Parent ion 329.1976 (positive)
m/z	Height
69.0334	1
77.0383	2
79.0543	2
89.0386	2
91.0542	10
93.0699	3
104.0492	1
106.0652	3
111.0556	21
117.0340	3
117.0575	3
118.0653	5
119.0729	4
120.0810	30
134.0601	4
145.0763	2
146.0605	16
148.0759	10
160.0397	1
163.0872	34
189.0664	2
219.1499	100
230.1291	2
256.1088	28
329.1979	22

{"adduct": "[M+H]+", "formula": "C18H24N4O2", "precursor_ion": "C18H25N4O2+", "smiles": "o1c(CNc2ccc(C(=O)NC(C)CC)cc2C)nnc1C1CC1", "instrument": "Bruker timsTOF Pro 2", "collision_energy": "20/40/60 eV combined", "ccs": "193.1"}
